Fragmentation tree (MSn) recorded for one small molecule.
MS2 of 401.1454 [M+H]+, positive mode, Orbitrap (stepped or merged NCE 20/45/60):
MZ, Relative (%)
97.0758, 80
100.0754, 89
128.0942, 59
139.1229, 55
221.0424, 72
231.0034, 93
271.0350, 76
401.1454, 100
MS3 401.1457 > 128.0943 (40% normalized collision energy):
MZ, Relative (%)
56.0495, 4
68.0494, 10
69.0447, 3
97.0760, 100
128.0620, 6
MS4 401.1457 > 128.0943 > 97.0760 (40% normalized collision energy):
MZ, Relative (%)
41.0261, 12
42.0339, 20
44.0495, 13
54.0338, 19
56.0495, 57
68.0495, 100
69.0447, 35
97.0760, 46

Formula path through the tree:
C22H26ClN2OS+ -(C16H14ClS)-> C6H12N2O+ -(CH3O)-> C5H9N2+
FORMULA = C22H25ClN2OS
CLASS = Benzothiopyrans / 1-benzothiopyrans
SMILES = OCCN1CCN(CCC=C2c3ccccc3Sc3ccc(Cl)cc32)CC1
NAME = Zuclopenthixol
